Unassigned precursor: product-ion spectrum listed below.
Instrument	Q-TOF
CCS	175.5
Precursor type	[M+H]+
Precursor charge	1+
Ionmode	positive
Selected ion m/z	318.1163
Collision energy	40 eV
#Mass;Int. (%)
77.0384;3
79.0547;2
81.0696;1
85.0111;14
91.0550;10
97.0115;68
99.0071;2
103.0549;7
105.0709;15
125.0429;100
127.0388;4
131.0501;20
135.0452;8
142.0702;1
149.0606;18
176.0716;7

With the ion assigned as [M+H]+, the free molecule has mass 318.1163 - 1.0073 = 317.1090.
49 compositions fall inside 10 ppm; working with C17H19NO3S (+1.4 ppm; RDBE 9).
Which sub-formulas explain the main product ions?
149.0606 C9H9O2+, loss of C8H11NOS
131.0501 C9H7O+, loss of C8H13NO2S
125.0429 C7H9S+, loss of C10H11NO3
105.0709 C8H9+, loss of C9H11NO3S
97.0115 C5H5S+, loss of C12H15NO3
Possible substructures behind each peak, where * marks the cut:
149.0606 *CCc1ccc(C(=O)O)cc1
125.0429 *CC(C)c1cccs1
105.0709 *CCc1ccc(*)cc1
97.0115 *C(*)c1cccs1
The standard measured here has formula C17H19NO3S and structure CC(CNC(=O)CCc1ccc(C(=O)O)cc1)c1cccs1.
